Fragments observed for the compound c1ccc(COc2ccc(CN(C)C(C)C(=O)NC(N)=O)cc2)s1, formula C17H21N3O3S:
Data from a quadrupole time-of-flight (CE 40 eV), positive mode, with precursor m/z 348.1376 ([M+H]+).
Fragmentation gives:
97.0112 ... 999
193.1454 ... 54
99.0070 ... 53
133.0649 ... 27
150.1037 ... 27
247.1558 ... 25
Ion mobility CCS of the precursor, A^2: 171.2
